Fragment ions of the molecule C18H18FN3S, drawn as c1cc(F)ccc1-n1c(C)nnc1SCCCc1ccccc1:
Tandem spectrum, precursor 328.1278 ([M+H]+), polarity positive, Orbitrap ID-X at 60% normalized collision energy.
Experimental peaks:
strong (>30%): 91.0539 210.0496
medium (5-30%): 111.0475 135.0346 136.0555 151.0661
